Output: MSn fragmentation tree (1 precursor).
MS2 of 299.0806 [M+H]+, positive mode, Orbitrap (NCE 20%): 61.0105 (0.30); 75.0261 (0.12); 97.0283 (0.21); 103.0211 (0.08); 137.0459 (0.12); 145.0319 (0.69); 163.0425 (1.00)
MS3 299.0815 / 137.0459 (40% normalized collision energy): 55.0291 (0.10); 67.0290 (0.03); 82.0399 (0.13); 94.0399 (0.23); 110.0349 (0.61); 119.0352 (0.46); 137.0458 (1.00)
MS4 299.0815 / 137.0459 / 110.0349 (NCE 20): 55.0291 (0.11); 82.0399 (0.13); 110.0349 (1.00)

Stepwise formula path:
C11H15N4O4S+, minus C6H10O3S gives C5H5N4O+, minus CHN gives C4H4N3O+
{"formula": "C11H14N4O4S", "name": "5'-Methylthioinosine", "smiles": "c1nc2c(=O)nc[nH]c2n1C1OC(CSC)C(O)C1O"}
